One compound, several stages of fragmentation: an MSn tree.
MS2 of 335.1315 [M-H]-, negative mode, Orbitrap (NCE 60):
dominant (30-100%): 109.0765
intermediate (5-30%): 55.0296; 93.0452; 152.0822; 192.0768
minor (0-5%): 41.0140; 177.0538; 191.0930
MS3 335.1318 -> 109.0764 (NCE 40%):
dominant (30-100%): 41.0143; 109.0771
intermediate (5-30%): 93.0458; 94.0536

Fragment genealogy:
C16H17F2N4O2- -(C10H8F2N2O2)-> C6H9N2-
Question: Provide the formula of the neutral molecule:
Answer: C16H18F2N4O2
Question: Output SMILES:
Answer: c1(=O)c(C)c(CC)nc(N)n1CC(=O)NCc1ccc(F)cc1F
